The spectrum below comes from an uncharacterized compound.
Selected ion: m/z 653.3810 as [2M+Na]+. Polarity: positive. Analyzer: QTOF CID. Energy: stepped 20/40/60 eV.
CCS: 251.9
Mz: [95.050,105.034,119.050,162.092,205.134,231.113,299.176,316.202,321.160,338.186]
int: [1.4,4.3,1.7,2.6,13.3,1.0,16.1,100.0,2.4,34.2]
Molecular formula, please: C18H25N3O2
Canonical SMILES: NC1CC(CC(=O)N2CCCN(C(=O)c3ccccc3)CC2)C1
